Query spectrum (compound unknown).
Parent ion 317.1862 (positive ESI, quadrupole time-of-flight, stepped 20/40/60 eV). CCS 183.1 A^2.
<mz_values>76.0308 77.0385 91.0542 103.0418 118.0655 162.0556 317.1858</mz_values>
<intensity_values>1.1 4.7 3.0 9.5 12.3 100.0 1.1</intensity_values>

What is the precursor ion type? [M+H]+. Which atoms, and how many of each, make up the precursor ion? C18H25N2O3+. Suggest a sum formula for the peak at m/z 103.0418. C7H5N+. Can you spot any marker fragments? 91.0542 = benzyl/tropylium, 77.0385 = phenyl. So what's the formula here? C18H24N2O3. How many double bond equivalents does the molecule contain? 8. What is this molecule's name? 3-methyl-6-[({6-oxaspiro[4.5]decan-9-yl}amino)methyl]-2,3-dihydro-1,3-benzoxazol-2-one. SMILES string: Cn1c(=O)oc2cc(CNC3CCOC4(CCCC4)C3)ccc21.
